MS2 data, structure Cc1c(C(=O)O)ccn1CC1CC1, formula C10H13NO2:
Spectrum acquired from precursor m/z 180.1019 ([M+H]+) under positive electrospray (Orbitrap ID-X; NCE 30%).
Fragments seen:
#mass  int  Ion
180.102  3  C10H14NO2+
138.055  4  C7H8NO2+
136.112  14  C9H14N+
126.055  11  C6H8NO2+
108.080  3  C7H10N+
94.065  46  C6H8N+
82.065  38  C5H8N+
55.054  100  C4H7+
